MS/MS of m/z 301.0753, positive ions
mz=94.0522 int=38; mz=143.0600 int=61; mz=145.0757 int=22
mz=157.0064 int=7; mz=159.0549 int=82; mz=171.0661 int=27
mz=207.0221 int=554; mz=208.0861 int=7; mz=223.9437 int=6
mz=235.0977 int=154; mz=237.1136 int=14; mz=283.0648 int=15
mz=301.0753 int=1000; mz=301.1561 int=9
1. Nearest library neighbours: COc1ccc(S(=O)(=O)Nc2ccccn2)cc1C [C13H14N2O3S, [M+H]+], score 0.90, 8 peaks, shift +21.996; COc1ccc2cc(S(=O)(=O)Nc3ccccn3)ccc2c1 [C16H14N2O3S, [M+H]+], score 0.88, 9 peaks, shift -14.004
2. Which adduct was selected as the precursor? [M+H]+
3. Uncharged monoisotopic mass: 300.0681
4. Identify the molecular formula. C14H12N4O2S
5. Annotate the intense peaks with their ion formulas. 207.0221 C9H7N2O2S+, 94.0522 C5H6N2+
6. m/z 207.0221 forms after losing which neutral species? C5H6N2
7. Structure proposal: O=S(=O)(Nc1ccccn1)c1ccc(-n2cccn2)cc1
8. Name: 4-(1H-pyrazol-1-yl)-N-(pyridin-2-yl)benzene-1-sulfonamide
9. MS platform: Orbitrap ID-X
10. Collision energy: NCE 20
